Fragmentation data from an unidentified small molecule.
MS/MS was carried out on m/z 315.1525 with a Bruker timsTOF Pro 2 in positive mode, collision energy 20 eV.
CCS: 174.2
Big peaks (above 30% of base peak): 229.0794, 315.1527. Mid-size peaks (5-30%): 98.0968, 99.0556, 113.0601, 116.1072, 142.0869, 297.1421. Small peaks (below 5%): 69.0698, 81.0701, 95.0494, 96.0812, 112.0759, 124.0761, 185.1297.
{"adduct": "[M+H]+", "formula": "C15H20F2N2O3", "smiles": "CC(C)(O)C1CN(C(=O)NCCOc2ccc(F)cc2F)C1"}
